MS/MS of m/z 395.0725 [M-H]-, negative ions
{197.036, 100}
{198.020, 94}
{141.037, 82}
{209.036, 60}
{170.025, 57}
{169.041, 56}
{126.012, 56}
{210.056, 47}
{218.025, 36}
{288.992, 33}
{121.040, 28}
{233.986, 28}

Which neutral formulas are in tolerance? C17H17FN2O6S (+1.6 ppm), C20H22ClFOS2 (+3.3 ppm), C26H14F2S (+3.4 ppm), C9H20Cl2F2N8OS (-7.1 ppm); 218 CHNOPSFCl formulas within 10 ppm. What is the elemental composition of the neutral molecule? C17H17FN2O6S. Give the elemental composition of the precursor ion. C17H16FN2O6S-. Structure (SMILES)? COc1cc(F)c(S(=O)(=O)Nc2ccc3c(c2)NC(=O)C(C)O3)cc1OC. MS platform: Bruker timsTOF Pro 2. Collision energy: 60 eV. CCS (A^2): 190.7.
